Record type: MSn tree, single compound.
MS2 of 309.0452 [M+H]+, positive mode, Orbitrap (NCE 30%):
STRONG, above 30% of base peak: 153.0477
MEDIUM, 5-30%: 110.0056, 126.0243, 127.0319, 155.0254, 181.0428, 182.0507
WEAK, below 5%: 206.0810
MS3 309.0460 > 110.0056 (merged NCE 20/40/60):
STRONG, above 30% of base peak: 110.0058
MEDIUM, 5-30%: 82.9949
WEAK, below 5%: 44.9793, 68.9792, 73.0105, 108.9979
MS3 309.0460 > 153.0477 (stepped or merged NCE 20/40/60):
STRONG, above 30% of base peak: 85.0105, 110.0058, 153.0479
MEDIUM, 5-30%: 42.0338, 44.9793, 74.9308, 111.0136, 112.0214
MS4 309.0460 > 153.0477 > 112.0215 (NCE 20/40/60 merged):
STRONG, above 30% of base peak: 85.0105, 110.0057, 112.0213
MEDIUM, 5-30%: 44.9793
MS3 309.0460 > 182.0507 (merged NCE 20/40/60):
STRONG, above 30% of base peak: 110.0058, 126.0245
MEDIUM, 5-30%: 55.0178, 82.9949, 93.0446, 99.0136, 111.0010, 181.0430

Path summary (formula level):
C14H14ClN2O2S+ -(C9H10ClNO2)-> C5H4NS+
C14H14ClN2O2S+ -(C7H5ClO2)-> C7H9N2S+ -(C2H3N)-> C5H6NS+
C14H14ClN2O2S+ -(C6H4ClO)-> C8H10N2OS+
Q: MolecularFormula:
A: C14H13ClN2O2S
Q: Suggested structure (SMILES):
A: CC(Oc1ccc(Cl)cc1)C(=O)NN=Cc1ccsc1
Q: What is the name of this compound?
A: 2-(4-chlorophenoxy)-N'-(3-thienylmethylene)propanohydrazide
